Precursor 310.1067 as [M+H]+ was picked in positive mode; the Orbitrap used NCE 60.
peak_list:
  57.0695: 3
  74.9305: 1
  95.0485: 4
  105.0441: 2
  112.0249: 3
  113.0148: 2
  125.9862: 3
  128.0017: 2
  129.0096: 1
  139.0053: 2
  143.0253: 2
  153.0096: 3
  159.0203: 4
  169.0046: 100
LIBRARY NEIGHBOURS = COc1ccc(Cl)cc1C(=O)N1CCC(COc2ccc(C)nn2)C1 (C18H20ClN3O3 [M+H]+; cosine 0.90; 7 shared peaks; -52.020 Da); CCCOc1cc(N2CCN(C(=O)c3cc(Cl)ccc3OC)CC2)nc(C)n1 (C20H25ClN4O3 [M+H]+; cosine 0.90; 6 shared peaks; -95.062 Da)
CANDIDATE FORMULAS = C13H16ClN5O2 (+0.6 ppm), C10H16F5NO4 (-1.7 ppm), C10H20Cl2F3N3 (+2.5 ppm), C10H17ClFN5O3 (-3.1 ppm), C12H20ClNO6 (+4.9 ppm); 25 CHNOPSFCl formulas within 5 ppm
FORMULA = C13H16ClN5O2
FRAGMENTS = 169.0046 C8H6ClO2+; 153.0096 C8H6ClO+; 112.0249 C2H2N5O+
GROUPS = amide, methoxy, benzene ring, aryl chloride
SMILES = CCCCn1nnc(NC(=O)c2ccc(OC)c(Cl)c2)n1
NAME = N-(2-butyl-2H-tetrazol-5-yl)-3-chloro-4-methoxybenzamide
